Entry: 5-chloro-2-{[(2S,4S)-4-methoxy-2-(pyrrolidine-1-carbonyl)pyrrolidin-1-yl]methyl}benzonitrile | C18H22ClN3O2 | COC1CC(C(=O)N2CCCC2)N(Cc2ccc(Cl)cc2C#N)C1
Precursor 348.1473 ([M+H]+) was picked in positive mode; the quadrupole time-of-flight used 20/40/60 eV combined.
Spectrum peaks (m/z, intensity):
114.0342	28
123.0001	75
150.0111	999
181.0766	41
182.0844	92
216.0451	41
217.0533	606
249.0795	973
348.1483	257
